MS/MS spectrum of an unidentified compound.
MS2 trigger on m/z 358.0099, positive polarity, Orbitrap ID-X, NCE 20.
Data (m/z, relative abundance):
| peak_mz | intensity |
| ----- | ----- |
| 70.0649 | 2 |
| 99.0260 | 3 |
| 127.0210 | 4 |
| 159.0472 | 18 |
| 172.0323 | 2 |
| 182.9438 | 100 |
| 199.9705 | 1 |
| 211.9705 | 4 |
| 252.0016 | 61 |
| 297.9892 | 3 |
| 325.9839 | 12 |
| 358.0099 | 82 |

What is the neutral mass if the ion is [M+H]+? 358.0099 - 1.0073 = 357.0026 Da.
The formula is C14H16BrNO3S (-2.2 ppm, RDBE 7).
How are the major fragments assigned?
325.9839 C13H13BrNO2S+, loss of methanol (CH4O)
252.0016 C11H11BrNO+, loss of C3H6O2S
211.9705 C8H7BrNO+, loss of C6H10O2S
182.9438 C7H4BrO+, loss of C7H13NO2S
159.0472 C7H11O2S+, loss of C7H6BrNO
127.0210 C6H7OS+, loss of C8H10BrNO2
99.0260 C5H7S+, loss of C9H10BrNO3
Annotated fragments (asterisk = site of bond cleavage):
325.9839 *C(=O)CSC1CCN(C(=O)c2cccc(Br)c2)C1
252.0016 *C1CCN(C(=O)c2cccc(Br)c2)C1
182.9438 *C(=O)c1cccc(Br)c1
159.0472 *CCC(C*)SCC(=O)OC
The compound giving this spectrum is methyl 2-((1-(3-bromobenzoyl)pyrrolidin-3-yl)thio)acetate, C14H16BrNO3S, SMILES COC(=O)CSC1CCN(C(=O)c2cccc(Br)c2)C1.
